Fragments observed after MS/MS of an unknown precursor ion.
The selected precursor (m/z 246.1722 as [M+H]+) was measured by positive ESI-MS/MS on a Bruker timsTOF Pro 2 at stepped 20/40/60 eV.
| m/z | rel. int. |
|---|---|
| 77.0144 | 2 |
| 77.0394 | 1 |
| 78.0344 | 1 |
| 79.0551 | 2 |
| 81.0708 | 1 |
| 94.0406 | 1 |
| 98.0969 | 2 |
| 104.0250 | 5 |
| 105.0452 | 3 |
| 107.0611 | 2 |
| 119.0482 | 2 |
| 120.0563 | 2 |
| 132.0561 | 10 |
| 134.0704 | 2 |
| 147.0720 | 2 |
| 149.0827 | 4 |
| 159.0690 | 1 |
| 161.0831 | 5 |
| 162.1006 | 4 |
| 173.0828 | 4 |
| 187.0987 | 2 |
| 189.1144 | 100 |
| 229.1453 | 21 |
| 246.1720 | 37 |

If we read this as [M+H]+, the neutral should be 246.1722 - 1.0073 = 245.1649 Da.
Q: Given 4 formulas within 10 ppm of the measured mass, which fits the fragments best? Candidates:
C10H20FN5O -1.1 ppm, 16%
C13H19N5 +3.6 ppm, 95%
C12H24ClN3 -3.9 ppm, 2%
C12H23NO4 +9.0 ppm, 13%
Fragment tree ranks C13H19N5 first (+3.6 ppm, RDBE 7).
So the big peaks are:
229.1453 C13H17N4+, loss of ammonia (H3N)
189.1144 C10H13N4+, loss of C3H7N
173.0828 C9H9N4+, loss of C4H11N
161.0831 C8H9N4+, loss of C5H11N
149.0827 C7H9N4+, loss of C6H11N
132.0561 C7H6N3+, loss of C6H14N2
104.0250 C5H2N3+, loss of C8H18N2
For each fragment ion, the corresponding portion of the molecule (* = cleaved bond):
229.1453 *C(C)CN(CC(*)C)c1cc(C#N)nc(CC)n1
173.0828 *CN(C*)c1cc(C#N)nc(CC)n1
149.0827 *N(*)c1cc(C#N)nc(CC)n1
132.0561 *c1cc(C#N)nc(CC)n1
In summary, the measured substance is CCc1nc(C#N)cc(N2CC(C)NC(C)C2)n1, of composition C13H19N5.
